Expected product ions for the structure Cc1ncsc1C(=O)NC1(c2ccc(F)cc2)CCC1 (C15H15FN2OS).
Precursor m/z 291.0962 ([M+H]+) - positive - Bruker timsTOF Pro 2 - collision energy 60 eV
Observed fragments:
70.996 5
73.011 41
100.022 100
101.039 11
109.046 16 C7H6F+
121.046 11 C8H6F+
126.001 8 C5H4NOS+
143.028 8 C5H7N2OS+
